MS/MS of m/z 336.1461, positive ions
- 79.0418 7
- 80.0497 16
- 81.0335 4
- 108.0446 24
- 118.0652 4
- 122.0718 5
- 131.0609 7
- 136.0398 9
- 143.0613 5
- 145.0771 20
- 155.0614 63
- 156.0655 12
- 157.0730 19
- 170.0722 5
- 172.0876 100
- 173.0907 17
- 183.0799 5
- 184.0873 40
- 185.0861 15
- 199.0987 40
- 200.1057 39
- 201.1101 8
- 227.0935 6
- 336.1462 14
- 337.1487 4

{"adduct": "[M+H]+", "candidate_formulas": "C15H18FN5O3 (-1.6 ppm), C18H17N5O2 (+1.8 ppm), C12H19F2N5O4 (-5.0 ppm), C16H27Cl2NO2 (-9.1 ppm); 50 CHNOPSFCl formulas within 10 ppm", "formula": "C18H17N5O2", "rdbe": "13", "smiles": "c1nc(C2CC2)c(C(=O)N2CCc3nc[nH]c3C2c2cccnc2)o1", "instrument": "Bruker timsTOF Pro 2", "collision_energy": "40 eV", "ccs": "184.4"}
